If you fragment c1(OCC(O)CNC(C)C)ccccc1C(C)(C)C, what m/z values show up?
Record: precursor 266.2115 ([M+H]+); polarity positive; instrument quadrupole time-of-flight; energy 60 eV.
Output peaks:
strong (>30%): 91.054
medium (5-30%): 65.039 77.039 79.054 103.055 105.070 115.054 121.065 129.070
weak (<5%): 72.081 74.061 100.112 107.049 117.069 130.079
CCS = 164.8
